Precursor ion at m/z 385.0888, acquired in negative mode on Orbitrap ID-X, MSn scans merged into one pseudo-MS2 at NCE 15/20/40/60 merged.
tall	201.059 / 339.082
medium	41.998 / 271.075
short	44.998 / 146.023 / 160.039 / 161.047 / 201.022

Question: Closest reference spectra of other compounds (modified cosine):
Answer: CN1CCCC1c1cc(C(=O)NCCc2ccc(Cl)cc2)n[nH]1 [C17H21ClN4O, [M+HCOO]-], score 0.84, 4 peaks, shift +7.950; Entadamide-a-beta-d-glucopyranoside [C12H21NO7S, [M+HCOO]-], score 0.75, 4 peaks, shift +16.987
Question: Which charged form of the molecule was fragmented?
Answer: [M+HCOO]-
Question: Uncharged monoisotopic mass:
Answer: 340.0902
Question: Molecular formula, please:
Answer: C15H15ClF2N4O
Question: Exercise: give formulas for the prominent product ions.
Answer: 339.082 C15H14ClF2N4O-; 271.075 C14H12ClN4-; 201.059 C7H7F2N4O-; 161.047 C7H5N4O-; 160.039 C7H4N4O-; 146.023 C6H2N4O-; 41.998 CNO-
Question: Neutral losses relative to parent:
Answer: CH2O2 (formic acid from the adduct) to 339.082
Question: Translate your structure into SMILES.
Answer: Cn1ncc(NC(=O)N2CC(c3ccc(Cl)cc3)C2)c1C(F)F
Question: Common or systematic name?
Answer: 3-(4-chlorophenyl)-N-[5-(difluoromethyl)-1-methyl-1H-pyrazol-4-yl]azetidine-1-carboxamide
